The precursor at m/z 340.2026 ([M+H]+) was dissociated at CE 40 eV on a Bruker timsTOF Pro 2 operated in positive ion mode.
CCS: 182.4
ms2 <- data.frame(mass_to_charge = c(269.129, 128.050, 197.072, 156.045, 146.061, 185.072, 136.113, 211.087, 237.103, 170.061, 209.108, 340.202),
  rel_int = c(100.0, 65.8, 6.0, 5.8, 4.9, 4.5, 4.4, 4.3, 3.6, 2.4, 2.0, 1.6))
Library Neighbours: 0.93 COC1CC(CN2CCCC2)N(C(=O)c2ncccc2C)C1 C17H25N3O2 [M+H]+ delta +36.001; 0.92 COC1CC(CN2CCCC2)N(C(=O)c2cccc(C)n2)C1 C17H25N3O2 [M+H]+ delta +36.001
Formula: C20H25N3O2
Neutral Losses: C4H9N (pyrrolidine) to 269.129
Groups: amide, methoxy, tertiary amine, benzene ring, pyridine, pyrrolidine
Name: 1-[(2S,4S)-4-methoxy-2-[(pyrrolidin-1-yl)methyl]pyrrolidine-1-carbonyl]isoquinoline
Smiles: COC1CC(CN2CCCC2)N(C(=O)c2nccc3ccccc23)C1
